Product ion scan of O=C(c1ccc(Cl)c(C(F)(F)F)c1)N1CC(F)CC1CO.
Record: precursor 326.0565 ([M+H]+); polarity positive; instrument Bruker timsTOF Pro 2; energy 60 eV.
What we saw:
128.991  3 / 143.011  2 (C7H2F3+) / 144.019  8 (C7H3F3+) / 178.987  100 (C7H3ClF3+) / 206.985  13
